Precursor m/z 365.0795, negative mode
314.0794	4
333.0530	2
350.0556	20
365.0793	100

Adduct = [M-H]-
Formula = C19H15ClN4O2
Fragments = 350.0556 C18H11ClN4O2-, 314.0794 C18H10N4O2-
Class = Indoles and derivatives / Pyridoindoles
Smiles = COc1c(Cl)cc2c([nH]c3cnccc32)c1NC(=O)c1cccnc1C
Instrument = Orbitrap ID-X
Collision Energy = NCE 20%
